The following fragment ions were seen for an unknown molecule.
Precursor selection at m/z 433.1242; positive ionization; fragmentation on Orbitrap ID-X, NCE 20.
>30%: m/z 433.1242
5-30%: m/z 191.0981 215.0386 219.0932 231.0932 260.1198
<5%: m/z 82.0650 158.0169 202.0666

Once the [M+H]+ adduct is accounted for, M = 433.1242 - 1.0073 = 432.1169 Da.
Filtering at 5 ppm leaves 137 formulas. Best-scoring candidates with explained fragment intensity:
C16H16F4N6O4 0.0 ppm, 100%
C22H17FN6OS +0.2 ppm, 100%
C15H17N10O4P -0.6 ppm, 100%
C21H19ClF2N4O2 +1.1 ppm, 100%
C13H20N8O7S -1.5 ppm, 100%
Both C21H19ClF2N4O2 and C16H16F4N6O4 account for the product ions equally. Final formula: C21H19ClF2N4O2 (+1.1 ppm, RDBE 13).
Explaining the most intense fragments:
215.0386 C9H9ClFN2O+, loss of C12H11FN2O
202.0666 C12H9FNO+, loss of C9H11ClFN3O
191.0981 C11H12FN2+, loss of C10H8ClFN2O2
82.0650 C5H8N+, loss of C16H12ClF2N3O2
This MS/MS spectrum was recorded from O=C(CN1CCC2(CC1)N=C(c1cccc(F)c1)C(=O)N2)Nc1ccc(F)c(Cl)c1, which has the formula C21H19ClF2N4O2.
